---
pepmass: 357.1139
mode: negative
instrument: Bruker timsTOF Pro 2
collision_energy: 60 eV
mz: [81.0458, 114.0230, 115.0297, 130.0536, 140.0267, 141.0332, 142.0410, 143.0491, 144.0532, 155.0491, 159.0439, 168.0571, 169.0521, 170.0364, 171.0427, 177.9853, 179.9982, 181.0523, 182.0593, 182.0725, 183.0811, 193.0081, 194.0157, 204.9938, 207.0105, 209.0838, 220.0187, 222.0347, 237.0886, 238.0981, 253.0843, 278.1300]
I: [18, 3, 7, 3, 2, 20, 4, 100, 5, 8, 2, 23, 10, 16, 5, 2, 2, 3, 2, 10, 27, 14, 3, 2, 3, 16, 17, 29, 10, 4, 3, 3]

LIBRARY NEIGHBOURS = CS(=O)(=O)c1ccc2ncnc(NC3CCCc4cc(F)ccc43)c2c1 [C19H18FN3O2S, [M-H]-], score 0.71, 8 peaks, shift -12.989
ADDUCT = [M-H]-
NEUTRAL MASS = 358.1212
FORMULA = C16H18N6O2S
SMILES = Cc1nnc(CNc2ncnc3ccc(S(C)(=O)=O)cc23)n1C1CC1
